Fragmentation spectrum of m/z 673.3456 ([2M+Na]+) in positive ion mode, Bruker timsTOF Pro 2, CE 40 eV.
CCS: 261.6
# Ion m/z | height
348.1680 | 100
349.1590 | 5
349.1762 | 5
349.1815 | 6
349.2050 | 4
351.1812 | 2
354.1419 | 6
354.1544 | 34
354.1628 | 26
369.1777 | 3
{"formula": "C19H23N3O2"}
